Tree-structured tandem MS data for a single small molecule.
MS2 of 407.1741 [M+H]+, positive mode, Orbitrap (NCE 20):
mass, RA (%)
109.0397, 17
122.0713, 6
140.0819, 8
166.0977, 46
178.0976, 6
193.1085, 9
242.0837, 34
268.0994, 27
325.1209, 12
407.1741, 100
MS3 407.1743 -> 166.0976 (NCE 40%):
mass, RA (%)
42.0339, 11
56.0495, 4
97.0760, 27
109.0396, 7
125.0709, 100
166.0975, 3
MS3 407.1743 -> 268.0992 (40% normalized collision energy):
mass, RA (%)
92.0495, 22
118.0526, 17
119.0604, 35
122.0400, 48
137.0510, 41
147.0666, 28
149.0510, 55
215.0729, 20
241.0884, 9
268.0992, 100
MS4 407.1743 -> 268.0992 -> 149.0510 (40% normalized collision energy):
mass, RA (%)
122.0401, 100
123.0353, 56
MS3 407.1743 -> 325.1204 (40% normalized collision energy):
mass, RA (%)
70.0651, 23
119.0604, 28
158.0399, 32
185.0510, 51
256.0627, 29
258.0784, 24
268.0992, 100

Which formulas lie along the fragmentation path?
C20H20FN8O+ -(C12H8FN5)-> C8H12N3O+
C20H20FN8O+ -(C6H9N3O)-> C14H11FN5+
C20H20FN8O+ -(C4H6N2)-> C16H14FN6O+
1. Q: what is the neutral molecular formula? C20H19FN8O
2. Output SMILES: CN(C(=O)c1ccn(C)n1)C1CN(c2ccc3nnc(-c4cccc(F)c4)n3n2)C1
